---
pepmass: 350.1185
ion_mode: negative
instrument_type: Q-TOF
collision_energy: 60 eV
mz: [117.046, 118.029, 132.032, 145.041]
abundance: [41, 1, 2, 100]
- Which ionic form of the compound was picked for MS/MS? [M-H]-
- Calc. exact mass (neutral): 351.1253
- From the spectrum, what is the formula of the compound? C16H21N3O4S
- Note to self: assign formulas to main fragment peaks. 145.041 C8H5N2O-; 117.046 C7H5N2-
- SMILES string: CS(=O)(=O)CC1CCN(C(=O)Cn2c(=O)[nH]c3ccccc32)CC1
